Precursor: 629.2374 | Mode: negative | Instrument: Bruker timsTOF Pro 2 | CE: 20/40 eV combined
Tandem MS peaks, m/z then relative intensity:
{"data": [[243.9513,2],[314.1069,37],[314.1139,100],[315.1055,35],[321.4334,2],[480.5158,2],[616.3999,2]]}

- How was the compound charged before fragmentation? [2M-H]-
- What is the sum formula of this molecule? C16H17N3O4
